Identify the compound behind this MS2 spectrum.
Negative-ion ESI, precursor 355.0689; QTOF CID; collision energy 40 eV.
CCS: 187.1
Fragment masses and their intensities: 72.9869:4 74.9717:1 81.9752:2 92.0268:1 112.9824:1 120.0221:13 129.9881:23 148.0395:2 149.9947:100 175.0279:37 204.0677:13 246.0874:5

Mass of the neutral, [M-H]- basis: 355.0689 + 1.0073 = 356.0762 Da
Considering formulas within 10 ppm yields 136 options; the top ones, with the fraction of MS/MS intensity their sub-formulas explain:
C16H18ClFN2O2S +0.1 ppm, 100%
C15H18FN2O3PS +0.6 ppm, 100%
C11H15F3N4O4S -1.2 ppm, 100%
C14H14F2N4O3S +2.0 ppm, 100%
C12H19F2N2O4PS -2.7 ppm, 100%
Coverage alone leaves C14H14F2N4O3S and C11H15F3N4O4S tied. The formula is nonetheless C14H14F2N4O3S (+2.0 ppm, RDBE 9).
Fragment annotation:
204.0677 C11H10NO3-, loss of C3H3F2N3S
129.9881 C3HFN3S-, loss of C11H12FNO3
Cleaved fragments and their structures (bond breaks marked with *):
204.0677 *C(=O)CNC(=O)c1ccc(OCC)cc1
The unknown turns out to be N-[5-(difluoromethyl)-1,3,4-thiadiazol-2-yl]-2-[(4-ethoxyphenyl)formamido]acetamide; its formula is C14H14F2N4O3S and its SMILES is CCOc1ccc(C(=O)NCC(=O)Nc2nnc(C(F)F)s2)cc1.
